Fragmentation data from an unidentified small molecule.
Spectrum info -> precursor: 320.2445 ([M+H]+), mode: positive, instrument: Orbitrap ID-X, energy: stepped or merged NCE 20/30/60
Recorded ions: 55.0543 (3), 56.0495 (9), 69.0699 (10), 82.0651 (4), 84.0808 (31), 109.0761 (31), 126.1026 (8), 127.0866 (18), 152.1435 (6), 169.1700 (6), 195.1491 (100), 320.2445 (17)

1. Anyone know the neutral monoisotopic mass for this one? 319.2372
2. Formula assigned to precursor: C17H30N5O+
3. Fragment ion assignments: 195.1491 C11H19N2O+; 109.0761 C6H9N2+; 84.0808 C5H10N+
4. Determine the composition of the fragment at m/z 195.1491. C11H19N2O+
5. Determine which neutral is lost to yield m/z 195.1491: C6H11N3
6. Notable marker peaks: 84.0808 = tetrahydropyridinium (piperidine type)
7. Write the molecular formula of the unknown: C17H29N5O
8. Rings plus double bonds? 6
9. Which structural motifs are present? tertiary amine, urea, piperidine, pyrazole
10. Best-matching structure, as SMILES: C1CN(C2CCCC2)CCC1NC(=O)NCc1cc(CC)n[nH]1
